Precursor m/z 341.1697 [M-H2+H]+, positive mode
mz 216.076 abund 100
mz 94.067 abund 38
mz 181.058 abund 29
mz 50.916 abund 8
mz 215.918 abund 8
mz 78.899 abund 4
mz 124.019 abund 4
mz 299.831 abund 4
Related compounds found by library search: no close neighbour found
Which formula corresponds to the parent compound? C15H21F3N6
Peak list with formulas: 216.076 C9H9F3N3+; 181.058 C9H7F2N2+; 94.067 C6H8N+
Groups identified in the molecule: tertiary amine; piperidine; imidazole; trifluoromethyl
Putative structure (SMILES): C1(c2ncc(C(F)(F)F)[nH]2)CCCN(Cc2ncnn2CCC)C1
Instrument: Bruker timsTOF Pro 2
Collision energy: 60 eV
CCS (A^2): 183.1
